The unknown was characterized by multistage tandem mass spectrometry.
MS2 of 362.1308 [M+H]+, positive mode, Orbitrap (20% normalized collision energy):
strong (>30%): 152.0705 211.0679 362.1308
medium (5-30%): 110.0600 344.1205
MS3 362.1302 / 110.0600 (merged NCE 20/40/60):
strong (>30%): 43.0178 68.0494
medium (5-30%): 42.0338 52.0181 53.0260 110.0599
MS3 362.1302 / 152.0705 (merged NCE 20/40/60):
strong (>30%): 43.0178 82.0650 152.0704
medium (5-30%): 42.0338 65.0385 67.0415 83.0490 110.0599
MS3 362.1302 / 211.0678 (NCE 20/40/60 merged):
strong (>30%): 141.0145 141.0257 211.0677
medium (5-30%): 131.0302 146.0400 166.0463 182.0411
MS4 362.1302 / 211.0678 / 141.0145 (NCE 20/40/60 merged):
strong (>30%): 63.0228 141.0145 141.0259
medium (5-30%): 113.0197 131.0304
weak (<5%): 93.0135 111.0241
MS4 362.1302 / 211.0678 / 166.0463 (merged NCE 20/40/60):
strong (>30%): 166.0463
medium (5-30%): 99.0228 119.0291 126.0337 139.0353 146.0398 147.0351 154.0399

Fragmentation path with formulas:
C18H18F2N3O3+, minus C12H10F2N2O2 gives C6H8NO+
C18H18F2N3O3+, minus C10H8F2N2O gives C8H10NO2+
C18H18F2N3O3+, minus C8H9NO2 gives C10H9F2N2O+, minus CH3NO gives C9H6F2N+
Top-ranked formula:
C18H17F2N3O3
Structure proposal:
Cc1noc(C)c1CCC(=O)NCc1cc(-c2ccc(F)cc2F)on1
